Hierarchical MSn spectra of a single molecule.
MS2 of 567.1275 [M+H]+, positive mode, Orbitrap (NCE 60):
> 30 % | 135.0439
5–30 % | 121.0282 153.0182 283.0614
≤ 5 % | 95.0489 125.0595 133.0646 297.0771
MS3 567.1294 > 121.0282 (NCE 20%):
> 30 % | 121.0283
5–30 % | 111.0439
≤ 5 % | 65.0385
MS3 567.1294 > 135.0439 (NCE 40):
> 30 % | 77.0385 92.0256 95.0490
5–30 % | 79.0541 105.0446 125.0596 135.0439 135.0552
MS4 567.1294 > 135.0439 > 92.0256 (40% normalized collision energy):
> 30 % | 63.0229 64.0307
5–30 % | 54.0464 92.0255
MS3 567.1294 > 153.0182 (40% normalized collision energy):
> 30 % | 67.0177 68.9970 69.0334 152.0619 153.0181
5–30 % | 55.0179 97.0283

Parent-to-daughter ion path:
C32H23O10+ -(C24H16O8)-> C8H7O2+ -(C2H3O)-> C6H4O+
Formula: C32H22O10
Smiles: COc1ccc(-c2cc(=O)c3c(O)cc(O)c(-c4cc(-c5cc(=O)c6c(O)cc(O)cc6o5)ccc4OC)c3o2)cc1
Name: Isoginkgetin
